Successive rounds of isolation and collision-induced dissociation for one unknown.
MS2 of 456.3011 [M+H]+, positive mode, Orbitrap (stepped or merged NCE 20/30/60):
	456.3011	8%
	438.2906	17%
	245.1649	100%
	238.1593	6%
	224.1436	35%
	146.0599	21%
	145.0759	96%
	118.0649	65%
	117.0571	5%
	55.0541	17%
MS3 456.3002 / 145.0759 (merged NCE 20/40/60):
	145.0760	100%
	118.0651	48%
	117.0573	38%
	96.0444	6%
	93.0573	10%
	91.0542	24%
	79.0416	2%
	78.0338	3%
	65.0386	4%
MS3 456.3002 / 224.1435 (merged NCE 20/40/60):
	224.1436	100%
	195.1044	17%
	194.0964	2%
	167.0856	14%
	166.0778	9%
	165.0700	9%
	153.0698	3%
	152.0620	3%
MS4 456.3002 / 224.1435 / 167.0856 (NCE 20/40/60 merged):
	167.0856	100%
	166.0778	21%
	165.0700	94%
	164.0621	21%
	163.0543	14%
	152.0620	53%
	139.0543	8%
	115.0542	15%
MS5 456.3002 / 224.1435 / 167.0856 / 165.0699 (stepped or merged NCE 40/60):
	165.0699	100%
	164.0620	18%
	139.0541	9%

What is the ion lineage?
C30H38N3O+, minus C21H29NO gives C9H9N2+
C30H38N3O+, minus C14H20N2O gives C16H18N+, minus C3H7N gives C13H11+, minus H2 gives C13H9+
Question: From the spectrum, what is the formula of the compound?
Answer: C30H37N3O
Question: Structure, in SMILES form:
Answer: O=C(C1CC1c1ccccn1)N(CC(N)C(C)CC)c1ccc(-c2ccc(CCC)cc2)cc1
Question: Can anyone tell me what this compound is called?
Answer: (1R,2R)-2-PCCA
